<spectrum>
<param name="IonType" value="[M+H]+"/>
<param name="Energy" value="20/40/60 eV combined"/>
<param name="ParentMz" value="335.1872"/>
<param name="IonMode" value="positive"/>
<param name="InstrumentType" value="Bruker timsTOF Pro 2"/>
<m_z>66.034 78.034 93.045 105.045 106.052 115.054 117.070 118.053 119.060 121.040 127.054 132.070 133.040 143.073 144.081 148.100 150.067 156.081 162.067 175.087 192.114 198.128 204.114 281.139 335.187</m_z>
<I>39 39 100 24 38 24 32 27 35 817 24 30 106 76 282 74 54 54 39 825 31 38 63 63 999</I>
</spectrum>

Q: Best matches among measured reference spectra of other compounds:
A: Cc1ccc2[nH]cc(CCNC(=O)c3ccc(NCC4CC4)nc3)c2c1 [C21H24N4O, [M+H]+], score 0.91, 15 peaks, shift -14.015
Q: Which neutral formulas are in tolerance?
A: C20H22N4O (+1.7 ppm), C15H22F4N4 (+5.6 ppm), C17H28F2O2S (+6.3 ppm), C17H32ClO2P (-8.7 ppm), C13H27N4O4P (+8.8 ppm); 33 CHNOPSFCl formulas within 10 ppm
Q: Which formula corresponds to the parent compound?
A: C20H22N4O
Q: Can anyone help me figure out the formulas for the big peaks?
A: 175.087 C10H11N2O+, 144.081 C10H10N+, 133.040 C7H5N2O+, 121.040 C6H5N2O+, 93.045 C5H5N2+
Q: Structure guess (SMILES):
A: O=C(NCCc1c[nH]c2ccccc12)c1ccc(NCC2CC2)nc1
Q: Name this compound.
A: 6-[(cyclopropylmethyl)amino]-N-[2-(1H-indol-3-yl)ethyl]pyridine-3-carboxamide
